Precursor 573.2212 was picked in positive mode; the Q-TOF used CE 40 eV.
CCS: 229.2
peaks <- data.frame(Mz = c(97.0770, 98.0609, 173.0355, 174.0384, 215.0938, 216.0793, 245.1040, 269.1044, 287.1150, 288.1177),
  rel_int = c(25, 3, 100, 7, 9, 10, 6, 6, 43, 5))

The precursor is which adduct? [2M+H]+
What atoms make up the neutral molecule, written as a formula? C14H14N4O3
Fragment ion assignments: 287.1150 C14H15N4O3+, 269.1044 C14H13N4O2+, 245.1040 C12H13N4O2+, 215.0938 C11H11N4O+, 173.0355 C9H5N2O2+, 97.0770 C5H9N2+
Assigned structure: O=C1CCN(C(=O)c2ccc(-c3ncon3)cc2)CCN1
State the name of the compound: 1-[4-(1,2,4-oxadiazol-3-yl)benzoyl]-1,4-diazepan-5-one
